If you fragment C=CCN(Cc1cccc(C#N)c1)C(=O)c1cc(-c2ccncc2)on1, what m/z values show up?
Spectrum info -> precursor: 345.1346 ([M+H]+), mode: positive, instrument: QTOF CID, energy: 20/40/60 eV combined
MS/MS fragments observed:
tall (>30%) | 79.042 / 116.050 / 118.053 / 146.048 / 262.098 / 345.135
medium (5-30%) | 89.039 / 104.050 / 107.037 / 124.040 / 173.035 / 187.087 / 213.066 / 238.098
short (<5%) | 199.088 / 288.077
Ion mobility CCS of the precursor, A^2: 183.0
